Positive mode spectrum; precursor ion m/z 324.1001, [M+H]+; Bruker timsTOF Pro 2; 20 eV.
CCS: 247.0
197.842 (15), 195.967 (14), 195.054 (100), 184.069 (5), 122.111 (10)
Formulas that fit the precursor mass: C16H18ClNO4 (+1.2 ppm), C12H19F2N3OS2 (-2.9 ppm), C10H10F5N7 (+3.2 ppm), C9H15ClFN7O3 (+6.0 ppm), C7H19F2N5O3S2 (+9.6 ppm); 63 CHNOPSFCl formulas within 10 ppm. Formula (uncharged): C16H18ClNO4. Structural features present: carboxylic acid, amide, benzene ring, aryl chloride. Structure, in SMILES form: C(=O)(NC1(c2ccc(Cl)cc2)CCOCC1)C1CC1C(=O)O.
